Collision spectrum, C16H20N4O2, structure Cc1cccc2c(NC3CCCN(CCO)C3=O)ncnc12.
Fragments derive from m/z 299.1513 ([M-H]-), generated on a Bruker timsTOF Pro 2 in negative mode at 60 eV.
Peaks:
> 30 %	141.0458; 158.0722
5–30 %	102.0357; 116.0524; 131.0587; 131.0626; 157.0793
≤ 5 %	143.0584
CCS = 174.2
